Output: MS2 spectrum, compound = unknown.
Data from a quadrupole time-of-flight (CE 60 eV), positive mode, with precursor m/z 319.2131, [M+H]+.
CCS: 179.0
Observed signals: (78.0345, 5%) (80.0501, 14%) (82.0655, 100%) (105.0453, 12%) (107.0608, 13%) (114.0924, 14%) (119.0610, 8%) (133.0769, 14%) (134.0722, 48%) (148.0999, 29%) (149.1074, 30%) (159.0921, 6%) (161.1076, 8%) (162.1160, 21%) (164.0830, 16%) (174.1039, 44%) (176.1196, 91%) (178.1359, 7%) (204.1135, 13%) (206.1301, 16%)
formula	C17H26N4O2
groups	amide; methoxy; tertiary amine; aniline nitrogen; pyridine; pyrrolidine
smiles	N1(c2cc(CNC(=O)C3CC(OC)CN3C)ccn2)CCCC1
